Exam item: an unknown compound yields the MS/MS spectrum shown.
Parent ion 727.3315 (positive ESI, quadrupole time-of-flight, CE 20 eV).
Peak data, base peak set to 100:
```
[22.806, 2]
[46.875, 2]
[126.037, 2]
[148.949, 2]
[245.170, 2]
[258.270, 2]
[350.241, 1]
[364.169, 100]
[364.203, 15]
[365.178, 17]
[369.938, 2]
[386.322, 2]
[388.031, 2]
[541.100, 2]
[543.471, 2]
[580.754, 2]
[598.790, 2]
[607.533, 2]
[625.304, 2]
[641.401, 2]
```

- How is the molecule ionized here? [2M+H]+
- Elemental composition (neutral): C18H25N3O3S
- Exam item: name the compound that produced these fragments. N-{[4-(methoxymethyl)piperidin-4-yl]methyl}-4-oxo-2,3,4,5-tetrahydro-1,5-benzothiazepine-7-carboxamide
- In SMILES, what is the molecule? COCC1(CNC(=O)c2ccc3c(c2)NC(=O)CCS3)CCNCC1
